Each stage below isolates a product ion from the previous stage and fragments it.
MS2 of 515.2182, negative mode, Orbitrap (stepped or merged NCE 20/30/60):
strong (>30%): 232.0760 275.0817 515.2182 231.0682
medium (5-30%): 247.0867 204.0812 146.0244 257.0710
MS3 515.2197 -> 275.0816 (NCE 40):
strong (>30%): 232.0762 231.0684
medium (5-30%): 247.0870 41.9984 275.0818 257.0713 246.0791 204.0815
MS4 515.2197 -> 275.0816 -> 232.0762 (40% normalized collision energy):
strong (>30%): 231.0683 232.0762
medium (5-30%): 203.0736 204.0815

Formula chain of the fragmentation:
C31H27N6O2- -(C14H16N4)-> C17H11N2O2- -(CHNO)-> C16H10NO-
- Which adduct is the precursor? [M-H]-
- Write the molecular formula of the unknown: C31H28N6O2
- Putative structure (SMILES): Cn1cnc(Cn2ccc3ccc(CNCc4[nH]c5ccccc5c4C4NC(=O)c5ccc(O)cc54)cc32)c1
